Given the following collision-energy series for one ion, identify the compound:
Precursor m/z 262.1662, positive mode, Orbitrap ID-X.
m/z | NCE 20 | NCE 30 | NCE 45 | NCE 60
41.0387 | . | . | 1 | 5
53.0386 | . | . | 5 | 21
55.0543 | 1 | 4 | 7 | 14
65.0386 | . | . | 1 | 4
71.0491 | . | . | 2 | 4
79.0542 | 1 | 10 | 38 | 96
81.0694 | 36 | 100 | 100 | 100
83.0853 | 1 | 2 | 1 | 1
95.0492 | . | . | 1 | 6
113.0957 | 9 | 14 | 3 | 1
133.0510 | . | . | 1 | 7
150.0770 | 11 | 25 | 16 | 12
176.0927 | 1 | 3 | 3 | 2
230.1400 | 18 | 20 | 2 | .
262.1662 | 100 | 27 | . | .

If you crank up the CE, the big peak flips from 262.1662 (C13H20N5O+) to 81.0694 (C6H9+).
Adduct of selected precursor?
[M+H]+
What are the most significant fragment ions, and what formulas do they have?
230.1400 C12H16N5+; 150.0770 C6H8N5+; 113.0957 C7H13O+; 81.0694 C6H9+; 79.0542 C6H7+; 55.0543 C4H7+; 53.0386 C4H5+
Formula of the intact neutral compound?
C13H19N5O
Molecular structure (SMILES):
COC1CC(Nc2ncnc3c2cnn3C)C1(C)C
Any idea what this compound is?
N-(3-methoxy-2,2-dimethylcyclobutyl)-1-methyl-1H-pyrazolo[3,4-d]pyrimidin-4-amine
